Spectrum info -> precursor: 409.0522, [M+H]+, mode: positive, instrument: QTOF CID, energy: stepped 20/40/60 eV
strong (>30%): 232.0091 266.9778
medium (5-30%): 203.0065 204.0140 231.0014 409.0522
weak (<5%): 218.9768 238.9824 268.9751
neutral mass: 408.0444
fragments: 266.9778 C13H6Cl2FO+, 231.0014 C13H5ClFO+, 204.0140 C12H6ClF+, 203.0065 C12H5ClF+
formula: C19H15Cl2FN2O3
rdbe: 12
smiles: O=C(NCCN1C(=O)CCC1=O)c1ccc(F)cc1-c1ccc(Cl)c(Cl)c1
